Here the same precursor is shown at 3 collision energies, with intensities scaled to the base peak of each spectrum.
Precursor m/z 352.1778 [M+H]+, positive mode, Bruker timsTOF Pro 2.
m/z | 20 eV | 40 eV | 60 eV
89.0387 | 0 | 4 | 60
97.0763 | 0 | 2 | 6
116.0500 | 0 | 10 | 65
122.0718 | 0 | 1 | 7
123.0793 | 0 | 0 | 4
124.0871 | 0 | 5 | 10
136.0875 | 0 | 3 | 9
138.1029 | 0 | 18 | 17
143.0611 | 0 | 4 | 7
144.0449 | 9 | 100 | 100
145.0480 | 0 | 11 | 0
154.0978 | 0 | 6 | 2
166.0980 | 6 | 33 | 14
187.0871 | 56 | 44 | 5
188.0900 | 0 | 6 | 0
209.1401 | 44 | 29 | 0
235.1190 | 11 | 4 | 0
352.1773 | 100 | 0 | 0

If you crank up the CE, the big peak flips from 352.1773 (C19H22N5O2+) to 144.0449 (C9H6NO+).
Fragments: 235.1190 C11H15N4O2+, 209.1401 C10H17N4O+, 187.0871 C11H11N2O+, 166.0980 C8H12N3O+, 144.0449 C9H6NO+, 138.1029 C7H12N3+, 124.0871 C6H10N3+, 116.0500 C8H6N+
Formula: C19H21N5O2
Smiles: CN(C)c1nccc(C2CN(C(=O)c3cc4ccccc4[nH]3)CCO2)n1
